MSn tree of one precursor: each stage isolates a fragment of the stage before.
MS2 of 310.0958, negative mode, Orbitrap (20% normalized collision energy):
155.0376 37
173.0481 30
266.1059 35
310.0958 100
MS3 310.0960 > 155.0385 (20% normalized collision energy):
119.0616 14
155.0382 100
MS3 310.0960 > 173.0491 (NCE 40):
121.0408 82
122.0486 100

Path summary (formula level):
C14H17ClN3O3- -(C7H9NO3)-> C7H8ClN2-
- So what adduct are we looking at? [M-H]-
- Formula: C14H18ClN3O3
- Molecular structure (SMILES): CC(C)c1ncc(Cl)c(C(=O)N2CCC(C)(C(=O)O)C2)n1
